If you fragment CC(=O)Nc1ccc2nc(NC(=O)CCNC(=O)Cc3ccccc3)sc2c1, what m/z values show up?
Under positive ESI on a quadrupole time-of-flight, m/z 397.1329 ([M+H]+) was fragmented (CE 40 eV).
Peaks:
- > 30 %: 208.054
- 5–30 %: 72.045 / 91.054 / 120.081 / 148.076 / 210.052 / 220.055 / 262.065
Ion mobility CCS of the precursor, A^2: 201.7
